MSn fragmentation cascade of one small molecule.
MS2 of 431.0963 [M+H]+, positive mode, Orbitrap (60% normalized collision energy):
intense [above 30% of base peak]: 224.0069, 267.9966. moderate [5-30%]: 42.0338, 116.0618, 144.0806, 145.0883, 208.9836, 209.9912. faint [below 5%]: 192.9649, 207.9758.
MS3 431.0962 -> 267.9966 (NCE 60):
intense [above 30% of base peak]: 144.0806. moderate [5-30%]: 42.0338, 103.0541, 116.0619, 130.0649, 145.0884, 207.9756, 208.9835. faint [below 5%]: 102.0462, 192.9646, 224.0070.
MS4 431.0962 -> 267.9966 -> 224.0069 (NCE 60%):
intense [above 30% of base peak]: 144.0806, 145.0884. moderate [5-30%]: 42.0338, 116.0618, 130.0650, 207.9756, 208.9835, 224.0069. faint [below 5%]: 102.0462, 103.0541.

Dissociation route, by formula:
C21H24BrN2O3+ -(C10H13NO)-> C11H11BrNO2+ -(CO2)-> C10H11BrN+
FORMULA	C21H23BrN2O3
SMILES	COC(=O)N1CCc2ccc(Br)cc2C1C(=O)Nc1c(C)cc(C)cc1C
